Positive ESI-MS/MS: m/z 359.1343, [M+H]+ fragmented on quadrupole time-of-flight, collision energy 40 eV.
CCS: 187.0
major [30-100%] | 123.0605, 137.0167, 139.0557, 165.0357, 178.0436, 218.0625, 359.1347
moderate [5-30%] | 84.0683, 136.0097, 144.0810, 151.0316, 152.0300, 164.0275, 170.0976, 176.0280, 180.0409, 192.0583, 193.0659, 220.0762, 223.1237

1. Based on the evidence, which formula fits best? C18H19FN4OS
2. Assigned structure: OCc1ccc(F)c(CN2CCN(c3ncnc4ccsc34)CC2)c1
